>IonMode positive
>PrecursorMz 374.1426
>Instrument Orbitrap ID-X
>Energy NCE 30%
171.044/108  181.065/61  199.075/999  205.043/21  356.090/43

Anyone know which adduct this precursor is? [M+H]+
Molecular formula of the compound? C20H23NO4S
Fragment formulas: 199.075 C13H11O2+, 181.065 C13H9O+, 171.044 C11H7O2+
SMILES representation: c1cccc2ccc(OCC)c(C(=O)N3CCC(SCC(=O)OC)C3)c12
